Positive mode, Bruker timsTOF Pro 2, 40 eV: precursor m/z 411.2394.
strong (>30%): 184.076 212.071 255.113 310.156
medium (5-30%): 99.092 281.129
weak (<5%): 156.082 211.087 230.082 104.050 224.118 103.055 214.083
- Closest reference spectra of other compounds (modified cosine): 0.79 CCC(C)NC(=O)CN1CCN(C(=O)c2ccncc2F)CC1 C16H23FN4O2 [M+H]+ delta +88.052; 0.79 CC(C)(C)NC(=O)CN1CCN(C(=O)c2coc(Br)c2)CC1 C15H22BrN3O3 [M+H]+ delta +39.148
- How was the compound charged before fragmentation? [M+H]+
- Neutral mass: 410.2318
- Formula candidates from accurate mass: C23H30N4O3 (+0.8 ppm), C13H28F2N10O3 (+1.8 ppm), C20H34ClF3N2O (+2.3 ppm), C20H40Cl2N2S (+7.8 ppm), C18H28F2N8O (-8.0 ppm); 66 CHNOPSFCl formulas within 10 ppm
- What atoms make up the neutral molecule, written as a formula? C23H30N4O3
- Precursor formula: C23H31N4O3+
- Major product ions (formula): 310.156 C18H20N3O2+, 255.113 C15H15N2O2+, 212.071 C13H10NO2+, 184.076 C12H10NO+, 99.092 C5H11N2+
- SMILES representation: C(C)(CC)NC(=O)CN1CCN(C(=O)c2nc(-c3ccccc3)oc2C2CC2)CC1
